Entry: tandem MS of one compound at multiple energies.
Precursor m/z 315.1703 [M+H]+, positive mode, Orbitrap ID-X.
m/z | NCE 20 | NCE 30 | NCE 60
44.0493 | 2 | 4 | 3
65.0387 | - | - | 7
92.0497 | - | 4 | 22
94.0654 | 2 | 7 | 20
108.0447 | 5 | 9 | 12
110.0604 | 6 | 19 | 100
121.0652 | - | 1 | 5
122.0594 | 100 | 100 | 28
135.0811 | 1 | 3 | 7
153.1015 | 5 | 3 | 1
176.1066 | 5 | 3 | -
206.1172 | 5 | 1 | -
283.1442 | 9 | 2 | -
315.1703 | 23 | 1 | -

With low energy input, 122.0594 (C7H8NO+) is the prominent product ion; with high energy input, 110.0604 (C6H8NO+) is.
FRAGMENTS	122.0594 C7H8NO+; 110.0604 C6H8NO+; 108.0447 C6H6NO+; 94.0654 C6H8N+; 92.0497 C6H6N+
FORMULA	C18H22N2O3
SMILES	COc1cccc(CCC(=O)N(C)Cc2cccnc2OC)c1
NAME	3-(3-METHOXYPHENYL)-N-[(2-METHOXYPYRIDIN-3-YL)METHYL]-N-METHYLPROPANAMIDE
